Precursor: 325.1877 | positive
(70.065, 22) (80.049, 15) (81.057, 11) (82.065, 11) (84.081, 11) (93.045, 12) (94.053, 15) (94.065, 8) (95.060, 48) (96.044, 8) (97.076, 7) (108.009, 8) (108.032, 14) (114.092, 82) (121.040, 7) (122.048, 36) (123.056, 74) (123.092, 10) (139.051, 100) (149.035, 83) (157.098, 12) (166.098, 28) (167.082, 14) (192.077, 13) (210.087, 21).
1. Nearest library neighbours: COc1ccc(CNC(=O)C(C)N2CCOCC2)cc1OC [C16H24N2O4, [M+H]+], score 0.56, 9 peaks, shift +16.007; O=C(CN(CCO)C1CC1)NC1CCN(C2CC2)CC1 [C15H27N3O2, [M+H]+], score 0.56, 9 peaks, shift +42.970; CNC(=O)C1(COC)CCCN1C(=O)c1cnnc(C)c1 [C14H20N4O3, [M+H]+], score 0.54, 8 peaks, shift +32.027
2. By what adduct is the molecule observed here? [M+H]+
3. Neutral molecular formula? C15H24N4O4
4. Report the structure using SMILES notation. C(C)OC(=O)c1cc(NC(=O)NCCN2CCOCC2)cn1C
5. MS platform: Bruker timsTOF Pro 2
6. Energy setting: 60 eV
7. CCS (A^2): 184.9
